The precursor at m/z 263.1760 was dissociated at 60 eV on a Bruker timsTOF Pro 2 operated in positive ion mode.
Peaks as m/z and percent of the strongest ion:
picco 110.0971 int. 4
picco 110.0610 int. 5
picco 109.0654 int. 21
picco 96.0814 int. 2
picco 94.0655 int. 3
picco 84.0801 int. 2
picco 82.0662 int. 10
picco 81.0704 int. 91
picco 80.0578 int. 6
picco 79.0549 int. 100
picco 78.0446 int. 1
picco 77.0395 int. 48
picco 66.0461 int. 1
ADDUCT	[M+H]+
FORMULA	C15H22N2O2
SMILES	O=C1CCC(NC(=O)C2C3CCCC32)C2(CCC2)N1
